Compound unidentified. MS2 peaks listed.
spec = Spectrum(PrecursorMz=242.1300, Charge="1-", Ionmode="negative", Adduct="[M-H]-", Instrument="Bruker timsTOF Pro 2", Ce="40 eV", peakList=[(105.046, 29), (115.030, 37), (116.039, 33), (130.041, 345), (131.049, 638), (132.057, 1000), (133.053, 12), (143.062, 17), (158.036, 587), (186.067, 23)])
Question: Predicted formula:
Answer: C14H17N3O
Question: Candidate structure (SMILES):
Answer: c1c(NC(=O)C(C)CC(=C)C)ncc2[nH]ccc12
